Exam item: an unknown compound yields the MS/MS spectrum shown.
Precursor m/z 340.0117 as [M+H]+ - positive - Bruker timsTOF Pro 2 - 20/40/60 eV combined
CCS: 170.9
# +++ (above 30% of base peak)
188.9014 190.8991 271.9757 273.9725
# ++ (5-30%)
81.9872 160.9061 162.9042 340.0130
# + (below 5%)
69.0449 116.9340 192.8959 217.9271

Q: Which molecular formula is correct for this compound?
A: C13H14BrN3OS
Q: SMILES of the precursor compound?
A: O=C(c1csc(Br)c1)N1CCCC(n2ccnc2)C1
